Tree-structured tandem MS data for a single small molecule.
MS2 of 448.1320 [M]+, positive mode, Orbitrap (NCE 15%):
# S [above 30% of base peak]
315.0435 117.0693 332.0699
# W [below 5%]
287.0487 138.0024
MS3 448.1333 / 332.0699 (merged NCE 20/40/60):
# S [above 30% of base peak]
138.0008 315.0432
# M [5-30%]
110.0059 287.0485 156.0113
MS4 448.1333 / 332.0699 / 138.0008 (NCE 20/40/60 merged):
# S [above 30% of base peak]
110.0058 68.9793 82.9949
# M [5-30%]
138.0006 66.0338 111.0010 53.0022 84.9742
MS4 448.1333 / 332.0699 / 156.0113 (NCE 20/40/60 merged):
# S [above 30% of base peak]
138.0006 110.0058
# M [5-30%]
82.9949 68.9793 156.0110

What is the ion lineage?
C24H22N3O4S+, minus C9H8 gives C15H14N3O4S+, minus C9H10N2O3 gives C6H4NOS+
C24H22N3O4S+, minus C9H8 gives C15H14N3O4S+, minus C9H8N2O2 gives C6H6NO2S+
Formula	C24H22N3O4S+
Smiles	C1=CSC2C(=O)N(c3ccccc3OC)C(=O)[N+](CC(=O)NC3CCc4ccccc43)=C12
